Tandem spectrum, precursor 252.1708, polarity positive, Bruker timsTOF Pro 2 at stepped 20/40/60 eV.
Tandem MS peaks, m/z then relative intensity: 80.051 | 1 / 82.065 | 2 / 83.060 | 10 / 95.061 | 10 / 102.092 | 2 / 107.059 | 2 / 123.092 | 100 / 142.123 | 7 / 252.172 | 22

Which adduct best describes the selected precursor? [M+H]+
Uncharged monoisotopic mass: 251.1634
Ion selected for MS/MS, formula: C13H22N3O2+
Label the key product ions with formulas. 142.123 C8H16NO+, 123.092 C7H11N2+, 83.060 C4H7N2+
What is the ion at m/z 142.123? C8H16NO+
Lost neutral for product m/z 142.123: C5H6N2O
Formula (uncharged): C13H21N3O2
RDBE: 5
Which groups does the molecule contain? amide, alcohol, pyrazole
Assigned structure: CCC1(O)CN(C(=O)C(C)(C)c2cnn(C)c2)C1
Library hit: 1-(3-ethyl-3-hydroxyazetidin-1-yl)-2-methyl-2-(1-methyl-1H-pyrazol-4-yl)propan-1-one
